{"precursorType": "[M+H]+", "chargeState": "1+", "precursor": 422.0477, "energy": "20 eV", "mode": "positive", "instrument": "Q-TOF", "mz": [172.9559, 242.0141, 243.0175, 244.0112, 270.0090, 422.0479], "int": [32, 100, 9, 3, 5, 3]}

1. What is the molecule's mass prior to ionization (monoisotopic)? 421.0396
2. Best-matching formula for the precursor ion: C19H15Cl2FN3O3+
3. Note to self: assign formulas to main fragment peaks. 172.9559 C7H3Cl2O+
4. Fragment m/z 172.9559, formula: C7H3Cl2O+
5. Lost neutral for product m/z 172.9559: C12H12FN3O2
6. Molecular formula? C19H14Cl2FN3O3
7. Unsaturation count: 13
8. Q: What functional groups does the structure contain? amide; phenol; benzene ring; pyrrolidine; aryl fluoride; aryl chloride
9. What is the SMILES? O=C(c1cc(Cl)ccc1Cl)N1CCCC1c1nc(-c2ccc(O)cc2F)no1
